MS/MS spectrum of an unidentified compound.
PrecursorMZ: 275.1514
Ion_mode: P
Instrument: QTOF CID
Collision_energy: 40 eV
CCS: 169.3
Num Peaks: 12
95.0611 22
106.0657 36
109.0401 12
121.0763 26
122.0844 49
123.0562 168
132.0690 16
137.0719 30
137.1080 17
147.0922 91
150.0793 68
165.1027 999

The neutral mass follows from [M+H]+ as 275.1514 - 1.0073 = 274.1441 Da.
Got 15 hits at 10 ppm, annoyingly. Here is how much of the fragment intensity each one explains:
C11H19FN4O3 0.0 ppm, 93%
C12H23N2O3P -1.8 ppm, 93%
C14H18N4O2 +4.2 ppm, 100%
C9H19ClN8 +7.3 ppm, 93%
On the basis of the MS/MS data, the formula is C14H18N4O2 (+4.2 ppm; 8 rings and double bonds).
Major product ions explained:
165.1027 C9H13N2O+, loss of C5H6N2O
150.0793 C8H10N2O+, loss of C6H9N2O
147.0922 C9H11N2+, loss of C5H8N2O2
123.0562 C6H7N2O+, loss of C8H12N2O
122.0844 C7H10N2+, loss of C7H9N2O2
106.0657 C7H8N+, loss of C7H11N3O2
Fragment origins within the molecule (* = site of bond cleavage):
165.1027 *C(=O)c1cn(C)nc1C(C)(C)C
123.0562 *C(=O)Nc1ccncc1*
The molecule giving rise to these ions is c1nccc(NC(=O)c2cn(C)nc2C(C)(C)C)c1O (C14H18N4O2).
